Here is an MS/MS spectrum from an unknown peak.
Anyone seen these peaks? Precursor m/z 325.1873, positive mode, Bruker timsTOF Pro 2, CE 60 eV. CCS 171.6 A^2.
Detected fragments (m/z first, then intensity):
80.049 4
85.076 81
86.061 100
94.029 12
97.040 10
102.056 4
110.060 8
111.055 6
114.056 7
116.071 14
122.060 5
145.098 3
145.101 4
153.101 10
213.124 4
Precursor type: [M+H]+. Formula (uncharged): C15H24N4O4. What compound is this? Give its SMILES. CCCc1noc(CCCC(=O)N2CCOC(C(=O)NC)C2)n1.
